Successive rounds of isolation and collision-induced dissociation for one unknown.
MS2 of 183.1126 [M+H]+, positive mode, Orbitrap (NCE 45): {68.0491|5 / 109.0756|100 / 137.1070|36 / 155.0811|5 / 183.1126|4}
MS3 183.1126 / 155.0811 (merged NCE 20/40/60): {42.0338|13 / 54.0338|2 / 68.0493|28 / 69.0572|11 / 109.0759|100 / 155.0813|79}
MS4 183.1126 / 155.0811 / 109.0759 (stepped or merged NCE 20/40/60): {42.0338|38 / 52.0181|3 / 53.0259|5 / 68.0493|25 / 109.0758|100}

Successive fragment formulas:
C9H15N2O2+, minus C2H4 gives C7H11N2O2+, minus CH2O2 gives C6H9N2+
Formula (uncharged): C9H14N2O2
Structure, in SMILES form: CCn1nc(C)c(CC(=O)O)c1C
